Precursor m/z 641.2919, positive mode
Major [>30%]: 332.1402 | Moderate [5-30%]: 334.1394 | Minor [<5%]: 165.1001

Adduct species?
[2M+Na]+
Neutral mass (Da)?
309.1511
What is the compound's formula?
C15H23N3O2S
Which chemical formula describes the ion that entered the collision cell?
C30H46N6NaO4S2+
Q: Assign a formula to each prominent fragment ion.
332.1402 C15H23N3NaO2S+
What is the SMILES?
C1(CC(N)=O)CCCN(C(=O)NC(C)Cc2ccsc2)C1
Instrument:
Bruker timsTOF Pro 2
Which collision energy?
20/40/60 eV combined
CCS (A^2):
244.2
